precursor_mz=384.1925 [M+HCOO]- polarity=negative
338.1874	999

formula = C20H25N3O2
fragments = 338.1874 C20H24N3O2-
rdbe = 10
groups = amide, tertiary amine, benzene ring, pyridine, pyrrolidine
smiles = CCc1ccc(NC(=O)c2ccc(=O)n(CCN3CCCC3)c2)cc1
name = N-(4-ETHYLPHENYL)-6-OXO-1-[2-(PYRROLIDIN-1-YL)ETHYL]-1,6-DIHYDROPYRIDINE-3-CARBOXAMIDE
instrument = Orbitrap ID-X
collision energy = 20% (normalized)
